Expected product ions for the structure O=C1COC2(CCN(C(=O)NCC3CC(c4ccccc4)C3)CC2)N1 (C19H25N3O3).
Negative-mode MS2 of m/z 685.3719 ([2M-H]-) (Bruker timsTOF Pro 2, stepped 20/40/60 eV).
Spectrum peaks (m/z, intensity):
(68.0500 36) C4H6N-;(97.0793 32);(125.0708 25) C6H9N2O-;(126.0548 30) C6H8NO2-;(155.0819 487) C7H11N2O2-;(203.1182 37) C12H15N2O-;(342.1830 999) C19H24N3O3-
